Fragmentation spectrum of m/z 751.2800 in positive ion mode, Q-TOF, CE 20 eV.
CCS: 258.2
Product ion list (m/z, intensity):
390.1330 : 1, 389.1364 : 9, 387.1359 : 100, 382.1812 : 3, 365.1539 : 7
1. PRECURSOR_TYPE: [2M+Na]+
2. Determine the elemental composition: C18H24N2O4S
3. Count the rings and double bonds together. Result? 8
